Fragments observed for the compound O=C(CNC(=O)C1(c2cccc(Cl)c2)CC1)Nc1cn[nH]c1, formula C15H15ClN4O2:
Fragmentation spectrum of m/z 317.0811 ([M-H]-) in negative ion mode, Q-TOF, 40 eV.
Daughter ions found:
(82.0417 7.3) = C3H4N3-
(92.0285 4.5)
(95.0490 3.7)
(108.0210 65.1) = C4H2N3O-
(116.0521 6.8)
(137.0473 42.9) = C5H5N4O-
(165.0411 100.0) = C6H5N4O2-
(165.0468 32.4)
